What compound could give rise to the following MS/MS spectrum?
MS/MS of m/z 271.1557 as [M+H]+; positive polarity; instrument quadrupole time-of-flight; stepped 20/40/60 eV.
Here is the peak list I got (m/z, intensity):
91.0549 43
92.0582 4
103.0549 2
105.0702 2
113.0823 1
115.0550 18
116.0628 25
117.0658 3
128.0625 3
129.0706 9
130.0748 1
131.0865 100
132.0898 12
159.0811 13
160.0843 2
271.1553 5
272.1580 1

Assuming [M+H]+, subtracting the adduct gives 271.1557 - 1.0073 = 270.1484 Da for the neutral.
Accurate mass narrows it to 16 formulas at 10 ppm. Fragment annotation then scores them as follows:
C15H18N4O +1.3 ppm, 90%
C12H19FN4O2 -2.9 ppm, 80%
C8H15FN10 +7.1 ppm, 84%
Only C15H18N4O explains m/z 159.0811, assigning it to C11H11O+; C8H15FN10 does not.
On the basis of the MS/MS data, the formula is C15H18N4O (+1.3 ppm; 9 rings and double bonds).
Diagnostic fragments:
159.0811 C11H11O+, loss of C4H8N4
131.0865 C10H11+, loss of C5H8N4O
116.0628 C9H8+, loss of C6H11N4O
115.0550 C9H7+, loss of C6H12N4O
91.0549 C7H7+, loss of C8H12N4O
Suggested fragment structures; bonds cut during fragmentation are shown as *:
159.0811 *C(=O)C1(c2cccc(C)c2)CC1
131.0865 *C1(c2cccc(C)c2)CC1
116.0628 *c1cccc(C2(*)CC2)c1
115.0550 *c1cccc(C2(*)CC2)c1
Spectrum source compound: Cc1cccc(C2(C(=O)N(C)Cc3nnc[nH]3)CC2)c1, C15H18N4O.
